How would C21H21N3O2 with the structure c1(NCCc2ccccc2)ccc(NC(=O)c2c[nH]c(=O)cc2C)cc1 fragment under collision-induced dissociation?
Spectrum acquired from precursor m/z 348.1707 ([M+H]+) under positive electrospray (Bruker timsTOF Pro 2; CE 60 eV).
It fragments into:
	77.039: 47%
	79.055: 38%
	80.050: 5%
	92.050: 2%
	93.057: 2%
	103.055: 40%
	105.070: 100%
	107.061: 3%
	108.045: 6%
	108.069: 30%
	121.077: 5%
	136.040: 33%
Ion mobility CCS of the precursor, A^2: 197.9
